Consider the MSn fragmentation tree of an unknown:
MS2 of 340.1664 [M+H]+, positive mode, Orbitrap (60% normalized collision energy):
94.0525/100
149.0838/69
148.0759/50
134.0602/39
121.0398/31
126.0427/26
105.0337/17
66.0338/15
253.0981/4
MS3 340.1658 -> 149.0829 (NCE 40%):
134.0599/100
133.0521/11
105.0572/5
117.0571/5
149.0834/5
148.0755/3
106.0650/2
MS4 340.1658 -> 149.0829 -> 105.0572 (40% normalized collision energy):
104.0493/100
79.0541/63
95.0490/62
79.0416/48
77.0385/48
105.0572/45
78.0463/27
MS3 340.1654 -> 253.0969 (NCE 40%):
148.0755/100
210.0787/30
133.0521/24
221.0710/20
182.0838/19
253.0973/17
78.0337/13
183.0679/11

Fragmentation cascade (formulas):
C19H22N3O3+ -(C10H11N2O2)-> C9H11NO+ -(C2H4O)-> C7H7N+
C19H22N3O3+ -(C4H9NO)-> C15H13N2O2+
Formula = C19H21N3O3
Smiles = COc1ccc2c(c1)CCN2C(=O)c1ccnc(NC(=O)C(C)C)c1
